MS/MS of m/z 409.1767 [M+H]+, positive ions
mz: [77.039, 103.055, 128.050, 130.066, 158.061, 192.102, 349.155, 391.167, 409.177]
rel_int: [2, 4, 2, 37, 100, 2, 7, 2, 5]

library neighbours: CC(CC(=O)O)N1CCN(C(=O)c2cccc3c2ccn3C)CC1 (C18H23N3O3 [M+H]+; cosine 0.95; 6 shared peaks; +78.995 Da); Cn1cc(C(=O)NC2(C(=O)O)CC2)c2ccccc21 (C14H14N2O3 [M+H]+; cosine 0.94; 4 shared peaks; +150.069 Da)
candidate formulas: C23H24N2O5 (+2.2 ppm), C13H26Cl2N10O (+6.4 ppm), C26H26ClFO (+9.3 ppm); 146 CHNOPSFCl formulas within 10 ppm
formula: C23H24N2O5
fragments: 349.155 C21H21N2O3+; 158.061 C10H8NO+; 130.066 C9H8N+
neutral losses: C2H4O2 (acetic acid) to 349.155
groups: carboxylic acid, amide, methoxy, benzene ring, indole
name: 2-[6,7-dimethoxy-2-(1-methyl-1H-indole-4-carbonyl)-1,2,3,4-tetrahydroisoquinolin-1-yl]acetic acid
smiles: OC(=O)CC1c2cc(OC)c(OC)cc2CCN1C(=O)c1cccc2c1ccn2C
instrument: Bruker timsTOF Pro 2
collision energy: stepped 20/40/60 eV
ccs: 201.4
